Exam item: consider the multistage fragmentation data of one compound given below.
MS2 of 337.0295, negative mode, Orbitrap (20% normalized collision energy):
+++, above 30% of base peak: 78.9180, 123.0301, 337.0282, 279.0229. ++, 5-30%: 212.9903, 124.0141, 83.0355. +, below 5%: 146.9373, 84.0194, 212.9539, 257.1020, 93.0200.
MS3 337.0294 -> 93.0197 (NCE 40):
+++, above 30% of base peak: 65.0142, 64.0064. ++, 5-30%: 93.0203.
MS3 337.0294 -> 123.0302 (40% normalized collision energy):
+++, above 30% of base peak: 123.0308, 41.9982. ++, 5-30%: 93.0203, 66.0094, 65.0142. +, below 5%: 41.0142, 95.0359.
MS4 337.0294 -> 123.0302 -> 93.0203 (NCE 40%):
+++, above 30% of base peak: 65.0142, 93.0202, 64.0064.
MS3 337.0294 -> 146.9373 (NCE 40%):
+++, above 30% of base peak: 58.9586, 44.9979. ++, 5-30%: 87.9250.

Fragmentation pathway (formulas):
C13H14BrN4O2- -(C10H13BrO2)-> C3HN4-
{"adduct": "[M-H]-", "formula": "C13H15BrN4O2", "smiles": "n1cn[nH]c1NC(=O)COc1ccc(C(C)C)cc1Br"}
